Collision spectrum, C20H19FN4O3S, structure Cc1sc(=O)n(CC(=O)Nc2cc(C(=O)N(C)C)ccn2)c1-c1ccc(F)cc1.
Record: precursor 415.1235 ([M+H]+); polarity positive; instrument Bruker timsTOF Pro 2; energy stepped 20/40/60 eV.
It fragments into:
mz,intensity
133.045,9
152.009,9
166.098,15
167.033,14
194.044,100
222.039,43
250.034,24
415.124,35
Collision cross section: 204.4
